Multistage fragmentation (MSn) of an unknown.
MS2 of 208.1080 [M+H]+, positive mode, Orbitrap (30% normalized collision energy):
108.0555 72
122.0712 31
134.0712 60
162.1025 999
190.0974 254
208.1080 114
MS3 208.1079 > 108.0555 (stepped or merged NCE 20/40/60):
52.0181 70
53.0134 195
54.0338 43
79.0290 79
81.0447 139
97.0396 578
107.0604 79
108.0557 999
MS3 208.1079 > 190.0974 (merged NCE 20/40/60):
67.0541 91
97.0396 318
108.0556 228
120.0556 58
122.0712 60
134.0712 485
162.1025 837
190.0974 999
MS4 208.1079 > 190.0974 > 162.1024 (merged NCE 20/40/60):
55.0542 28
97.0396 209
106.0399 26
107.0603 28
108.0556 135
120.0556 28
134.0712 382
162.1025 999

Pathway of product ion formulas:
C10H14N3O2+ -(C5H8O2)-> C5H6N3+
C10H14N3O2+ -(H2O)-> C10H12N3O+ -(CO)-> C9H12N3+
Question: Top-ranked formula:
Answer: C10H13N3O2
Question: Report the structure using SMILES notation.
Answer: O=C(O)C1CCCN(c2ncccn2)C1
